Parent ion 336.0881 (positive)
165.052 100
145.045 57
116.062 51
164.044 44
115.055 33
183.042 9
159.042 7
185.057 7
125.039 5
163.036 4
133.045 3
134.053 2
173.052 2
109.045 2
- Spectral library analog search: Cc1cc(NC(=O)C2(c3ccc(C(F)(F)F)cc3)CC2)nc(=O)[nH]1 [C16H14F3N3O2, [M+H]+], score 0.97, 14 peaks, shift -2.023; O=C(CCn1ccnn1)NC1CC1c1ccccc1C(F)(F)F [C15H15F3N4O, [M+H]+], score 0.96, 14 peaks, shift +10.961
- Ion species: [M+H]+
- Candidate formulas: C14H16F3NO3S (+1.6 ppm), C17H18FNOS2 (-1.7 ppm), C11H15ClF5N3O (-4.6 ppm), C10H19ClFNO8 (+7.5 ppm); 84 CHNOPSFCl formulas within 10 ppm
- Predicted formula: C14H16F3NO3S
- Which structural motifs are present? amide, sulfone, benzene ring, trifluoromethyl
- What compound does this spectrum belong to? N-(2-methanesulfonylethyl)-1-[3-(trifluoromethyl)phenyl]cyclopropane-1-carboxamide
- Molecular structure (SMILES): CS(=O)(=O)CCNC(=O)C1(c2cccc(C(F)(F)F)c2)CC1
- Instrument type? Bruker timsTOF Pro 2
- Energy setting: 60 eV
- Collision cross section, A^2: 170.6
